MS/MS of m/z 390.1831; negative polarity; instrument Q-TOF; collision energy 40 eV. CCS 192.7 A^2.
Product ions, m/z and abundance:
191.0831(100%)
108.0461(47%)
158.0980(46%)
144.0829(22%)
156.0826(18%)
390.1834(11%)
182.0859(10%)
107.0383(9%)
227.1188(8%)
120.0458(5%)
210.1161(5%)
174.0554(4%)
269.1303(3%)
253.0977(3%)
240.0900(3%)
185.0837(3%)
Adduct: [M-H]-
Neutral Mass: 391.1896
Precursor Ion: C23H24N3O3-
Fragments: 191.0831 C10H11N2O2-, 158.0980 C11H12N-, 156.0826 C11H10N-, 144.0829 C10H10N-, 108.0461 C6H6NO-
Formula: C23H25N3O3
Rdbe: 13
Groups: amide, lactam, methoxy, benzene ring, indole
Smiles: CCc1cccc2c(CC(=O)NC3CCN(c4ccccc4OC)C3=O)c[nH]c12
Name: 2-(7-ethyl-1H-indol-3-yl)-N-[1-(2-methoxyphenyl)-2-oxopyrrolidin-3-yl]acetamide
